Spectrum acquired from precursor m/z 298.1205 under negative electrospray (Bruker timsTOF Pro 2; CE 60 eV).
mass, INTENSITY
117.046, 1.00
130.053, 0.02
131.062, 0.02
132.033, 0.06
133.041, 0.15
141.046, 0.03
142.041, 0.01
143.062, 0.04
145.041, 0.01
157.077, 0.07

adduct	[M-H]-
formula	C16H17N3O3
smiles	Cc1noc(C)c1C(=O)N1CC(C)C(=O)Nc2ccccc21
